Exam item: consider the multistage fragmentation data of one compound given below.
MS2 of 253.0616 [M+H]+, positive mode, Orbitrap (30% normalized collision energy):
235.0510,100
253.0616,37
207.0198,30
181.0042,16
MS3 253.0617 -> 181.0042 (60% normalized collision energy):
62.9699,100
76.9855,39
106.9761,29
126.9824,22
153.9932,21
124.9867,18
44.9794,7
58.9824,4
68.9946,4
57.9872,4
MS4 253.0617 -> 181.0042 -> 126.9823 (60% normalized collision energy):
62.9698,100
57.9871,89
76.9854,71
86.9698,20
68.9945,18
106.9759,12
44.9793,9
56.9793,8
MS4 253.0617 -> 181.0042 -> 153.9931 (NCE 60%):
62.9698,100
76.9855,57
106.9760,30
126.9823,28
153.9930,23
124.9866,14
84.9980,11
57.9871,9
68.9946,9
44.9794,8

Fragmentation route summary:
C9H12F3N2OS+ -(C4H8O)-> C5H4F3N2S+ -(C2H2N2)-> C3H2F3S+
C9H12F3N2OS+ -(C4H8O)-> C5H4F3N2S+ -(CHN)-> C4H3F3NS+
{"formula": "C9H11F3N2OS", "smiles": "N1(c2ncc(C(F)(F)F)s2)CCCC(O)C1"}
